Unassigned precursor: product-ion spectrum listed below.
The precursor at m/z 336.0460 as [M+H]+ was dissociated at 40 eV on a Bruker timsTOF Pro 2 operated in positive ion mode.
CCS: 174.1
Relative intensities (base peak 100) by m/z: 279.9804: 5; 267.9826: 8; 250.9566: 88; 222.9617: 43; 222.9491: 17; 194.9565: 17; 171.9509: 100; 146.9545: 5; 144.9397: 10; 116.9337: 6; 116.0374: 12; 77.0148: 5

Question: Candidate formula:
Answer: C13H14BrN5O
Question: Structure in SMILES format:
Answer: O=C(NCCC1CC1)c1ccc(-n2cc(Br)cn2)nn1
